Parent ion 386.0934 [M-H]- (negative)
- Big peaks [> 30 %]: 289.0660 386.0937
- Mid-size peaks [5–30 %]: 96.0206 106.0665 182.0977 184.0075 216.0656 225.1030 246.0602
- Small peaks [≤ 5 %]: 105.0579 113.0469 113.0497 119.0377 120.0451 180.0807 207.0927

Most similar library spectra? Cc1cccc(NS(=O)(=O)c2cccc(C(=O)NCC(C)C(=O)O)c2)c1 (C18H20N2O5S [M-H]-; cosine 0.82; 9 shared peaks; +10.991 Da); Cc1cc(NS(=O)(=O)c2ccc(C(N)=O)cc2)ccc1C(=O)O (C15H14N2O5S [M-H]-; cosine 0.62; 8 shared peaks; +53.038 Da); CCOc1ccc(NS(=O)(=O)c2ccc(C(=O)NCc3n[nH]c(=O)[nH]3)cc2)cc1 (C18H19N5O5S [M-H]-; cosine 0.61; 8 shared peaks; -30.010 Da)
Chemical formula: C17H17N5O4S
What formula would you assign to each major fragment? 289.0660 C14H13N2O3S-; 246.0602 C13H12NO2S-; 96.0206 C3H2N3O-
For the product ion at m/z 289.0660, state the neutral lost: C3H3N3O
Suggested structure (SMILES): Cc1ccc(NS(=O)(=O)c2ccc(C(=O)NCc3n[nH]c(=O)[nH]3)cc2)cc1
Instrument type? Bruker timsTOF Pro 2
CE: stepped 20/40/60 eV
CCS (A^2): 193.8
